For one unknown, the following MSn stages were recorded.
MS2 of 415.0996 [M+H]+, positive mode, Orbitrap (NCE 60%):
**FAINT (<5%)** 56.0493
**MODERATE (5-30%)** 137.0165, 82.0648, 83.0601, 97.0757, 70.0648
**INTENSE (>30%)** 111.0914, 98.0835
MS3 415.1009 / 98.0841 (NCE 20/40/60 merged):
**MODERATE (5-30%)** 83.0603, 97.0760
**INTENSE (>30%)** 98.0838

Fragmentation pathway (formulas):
C18H19N6O2S2+, minus C13H9N4O2S2 gives C5H10N2+
FORMULA	C18H18N6O2S2
SMILES	c1cc(-c2noc(CN3CCN(Cc4nc(-c5ccsc5)no4)CC3)n2)cs1
